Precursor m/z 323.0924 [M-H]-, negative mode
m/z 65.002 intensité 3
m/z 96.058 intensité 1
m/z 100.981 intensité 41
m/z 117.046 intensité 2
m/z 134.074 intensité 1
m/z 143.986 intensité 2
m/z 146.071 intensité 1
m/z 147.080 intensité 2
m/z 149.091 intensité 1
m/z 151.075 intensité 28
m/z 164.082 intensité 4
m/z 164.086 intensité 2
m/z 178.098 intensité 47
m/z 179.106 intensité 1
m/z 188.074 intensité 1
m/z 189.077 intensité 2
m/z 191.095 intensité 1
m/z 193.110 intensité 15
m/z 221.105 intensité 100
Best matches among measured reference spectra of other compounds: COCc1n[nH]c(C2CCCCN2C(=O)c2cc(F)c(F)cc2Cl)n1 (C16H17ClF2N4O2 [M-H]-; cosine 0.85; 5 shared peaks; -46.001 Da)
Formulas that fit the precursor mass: C14H17ClN4O3 (+2.3 ppm), C9H17ClF4N4O2 (+6.4 ppm), C13H21ClO7 (+6.5 ppm), C17H21FOS2 (-6.5 ppm); 71 CHNOPSFCl formulas within 10 ppm
Write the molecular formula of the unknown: C14H17ClN4O3
Single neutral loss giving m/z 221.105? C4H3ClO
Deduced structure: COCc1n[nH]c(C2CCCCN2C(=O)c2ccoc2Cl)n1
Instrument: Bruker timsTOF Pro 2
Energy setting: 40 eV
Collision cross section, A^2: 174.9
